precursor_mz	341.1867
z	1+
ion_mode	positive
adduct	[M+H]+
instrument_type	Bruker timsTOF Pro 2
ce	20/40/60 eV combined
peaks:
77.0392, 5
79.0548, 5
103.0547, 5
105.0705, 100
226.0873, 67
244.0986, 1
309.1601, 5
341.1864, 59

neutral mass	340.1787
diagnostic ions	77.0392 = phenyl
formula	C20H24N2O3
smiles	COC1CCN(C(=O)c2cccn(Cc3cccc(C)c3)c2=O)CC1
